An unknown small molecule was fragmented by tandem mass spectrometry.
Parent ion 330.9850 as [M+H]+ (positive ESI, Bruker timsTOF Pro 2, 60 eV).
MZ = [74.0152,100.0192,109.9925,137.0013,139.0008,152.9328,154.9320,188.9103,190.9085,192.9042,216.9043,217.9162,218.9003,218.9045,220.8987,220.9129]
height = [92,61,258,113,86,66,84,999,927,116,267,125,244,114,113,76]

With [M+H]+ as the ion type, we get M = 330.9850 - 1.0073 = 329.9777.
Allowing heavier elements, C12H12BrClN2O2 fits at +2.0 ppm (RDBE 7).
Taking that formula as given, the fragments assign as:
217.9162 C7H4BrClO+, loss of C5H9N2O
216.9043 C7H3BrClO+, loss of C5H10N2O
188.9103 C6H3BrCl+, loss of C6H10N2O2
152.9328 C6H2Br+, loss of C6H11ClN2O2
109.9925 C6H3Cl+, loss of C6H10BrN2O2
74.0152 C6H2+, loss of C6H11BrClN2O2
Conclusion: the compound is CC(=O)N1CC(NC(=O)c2cccc(Br)c2Cl)C1, formula C12H12BrClN2O2.
